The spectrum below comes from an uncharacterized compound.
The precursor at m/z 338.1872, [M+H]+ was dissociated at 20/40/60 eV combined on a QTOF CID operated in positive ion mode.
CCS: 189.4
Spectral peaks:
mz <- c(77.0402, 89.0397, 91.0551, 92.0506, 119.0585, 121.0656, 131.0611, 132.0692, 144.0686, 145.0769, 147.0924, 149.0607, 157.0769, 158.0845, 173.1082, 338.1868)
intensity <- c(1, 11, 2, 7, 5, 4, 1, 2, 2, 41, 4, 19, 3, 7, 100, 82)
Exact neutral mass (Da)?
337.1790
What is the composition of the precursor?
C20H24N3O2+
Annotate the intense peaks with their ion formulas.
173.1082 C11H13N2+, 149.0607 C9H9O2+, 145.0769 C9H9N2+
m/z 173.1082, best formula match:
C11H13N2+
Going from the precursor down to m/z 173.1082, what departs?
C9H11NO2
Key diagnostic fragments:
91.0551 = benzyl/tropylium
Give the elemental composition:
C20H23N3O2
Sum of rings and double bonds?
11
Which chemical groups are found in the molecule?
amide; methoxy; benzene ring; imidazole
What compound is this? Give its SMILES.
n1(CC)c(C(C)NC(=O)c2cccc(COC)c2)nc2ccccc21
